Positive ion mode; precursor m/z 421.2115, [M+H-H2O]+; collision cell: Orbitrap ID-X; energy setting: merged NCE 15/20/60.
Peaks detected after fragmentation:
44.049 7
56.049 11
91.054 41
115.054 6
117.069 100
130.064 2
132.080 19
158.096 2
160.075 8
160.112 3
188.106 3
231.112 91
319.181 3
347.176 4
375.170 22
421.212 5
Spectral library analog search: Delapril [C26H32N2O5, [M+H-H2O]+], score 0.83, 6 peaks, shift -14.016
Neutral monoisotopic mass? 438.2155
Candidate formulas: C25H30N2O5 (-1.6 ppm), C17H35Cl2F3N4O (+1.8 ppm), C18H27FN8O4 (+2.0 ppm), C25H36ClFOS (-2.6 ppm), C22H40Cl2O2S (+5.0 ppm); 65 CHNOPSFCl formulas within 5 ppm
Elemental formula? C25H30N2O5
Major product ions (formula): 375.170 C23H23N2O3+; 231.112 C13H15N2O2+; 160.075 C10H10NO+; 132.080 C9H10N+; 117.069 C9H9+; 91.054 C7H7+; 56.049 C3H6N+; 44.049 C2H6N+
Which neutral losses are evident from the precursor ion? C2H6O (ethanol) to 375.170
Do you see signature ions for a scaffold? 91.054 = benzyl/tropylium
Proposed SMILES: CCOC(=O)C(CCc1ccccc1)NC(C)C(=O)N1Cc2ccccc2CC1C(=O)O
Which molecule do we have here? quinapril
